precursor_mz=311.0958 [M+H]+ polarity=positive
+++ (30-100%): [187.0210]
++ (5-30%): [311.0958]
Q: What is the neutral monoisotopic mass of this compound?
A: 310.0888
Q: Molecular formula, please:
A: C16H14N4OS
Q: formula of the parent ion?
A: C16H15N4OS+
Q: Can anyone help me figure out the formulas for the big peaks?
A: 187.0210 C11H7OS+
Q: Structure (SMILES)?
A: O=C(c1ccc(-c2ccsc2)cc1)N1CC(n2nccn2)C1
Q: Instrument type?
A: Orbitrap ID-X
Q: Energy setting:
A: NCE 15
